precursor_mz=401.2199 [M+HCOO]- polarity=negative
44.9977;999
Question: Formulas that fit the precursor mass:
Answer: C15H31F3N4S (-1.3 ppm), C20H28N4O2 (+1.3 ppm), C17H32ClF3N2 (+3.0 ppm), C12H32N6O4S (+3.2 ppm), C10H29FN10OS (-3.8 ppm); 17 CHNOPSFCl formulas within 5 ppm
Question: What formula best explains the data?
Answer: C20H28N4O2
Question: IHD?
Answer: 9
Question: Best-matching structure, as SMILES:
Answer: Cc1ccc2nc(CNC(=O)NC3CCC4(CCOCC4)CC3)cn2c1
Question: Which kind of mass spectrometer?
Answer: Orbitrap ID-X
Question: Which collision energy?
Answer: NCE 60%
